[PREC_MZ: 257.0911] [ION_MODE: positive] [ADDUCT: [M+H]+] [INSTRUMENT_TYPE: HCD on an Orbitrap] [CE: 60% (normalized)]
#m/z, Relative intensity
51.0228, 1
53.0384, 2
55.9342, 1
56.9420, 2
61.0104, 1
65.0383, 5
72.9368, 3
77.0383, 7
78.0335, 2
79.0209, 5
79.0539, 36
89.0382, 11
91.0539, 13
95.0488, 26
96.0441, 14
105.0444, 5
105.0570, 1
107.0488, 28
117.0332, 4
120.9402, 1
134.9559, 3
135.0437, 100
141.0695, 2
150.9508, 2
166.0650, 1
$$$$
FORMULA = C14H12N2O3
PRECURSOR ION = C14H13N2O3+
SMILES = O=C(O)c1cccc(CNC(=O)c2ccccn2)c1
